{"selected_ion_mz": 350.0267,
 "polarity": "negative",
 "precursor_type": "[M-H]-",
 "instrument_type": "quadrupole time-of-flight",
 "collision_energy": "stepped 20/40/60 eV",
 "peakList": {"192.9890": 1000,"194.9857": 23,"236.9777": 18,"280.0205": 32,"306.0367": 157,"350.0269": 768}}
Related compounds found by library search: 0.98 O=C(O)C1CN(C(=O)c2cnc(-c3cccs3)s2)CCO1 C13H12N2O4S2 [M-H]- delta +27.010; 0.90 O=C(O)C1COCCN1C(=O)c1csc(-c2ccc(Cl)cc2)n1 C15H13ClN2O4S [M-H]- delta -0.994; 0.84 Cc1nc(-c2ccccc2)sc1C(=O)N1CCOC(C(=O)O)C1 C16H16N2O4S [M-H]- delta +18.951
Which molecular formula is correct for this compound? C16H14ClNO4S
Give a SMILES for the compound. O=C(O)C1CN(C(=O)c2ccc(-c3ccc(Cl)cc3)s2)CCO1
